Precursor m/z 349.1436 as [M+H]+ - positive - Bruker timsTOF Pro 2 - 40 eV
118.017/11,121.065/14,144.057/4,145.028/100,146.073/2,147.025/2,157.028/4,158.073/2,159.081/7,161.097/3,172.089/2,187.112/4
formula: C17H21ClN4O2
precursor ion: C17H22ClN4O2+
name: 5-chloro-N4-{[4-(4-methoxyphenyl)oxan-4-yl]methyl}pyrimidine-4,6-diamine
smiles: COc1ccc(C2(CNc3ncnc(N)c3Cl)CCOCC2)cc1
